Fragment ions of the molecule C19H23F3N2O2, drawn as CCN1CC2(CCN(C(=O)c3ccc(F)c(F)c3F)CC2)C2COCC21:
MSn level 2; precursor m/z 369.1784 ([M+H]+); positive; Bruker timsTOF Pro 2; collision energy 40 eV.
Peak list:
faint (up to 5%): 254.0796 | moderate (5 to 30%): 150.1287; 188.0329; 299.1378; 339.1688; 351.1687 | intense (over 30%): 159.0060; 369.1797
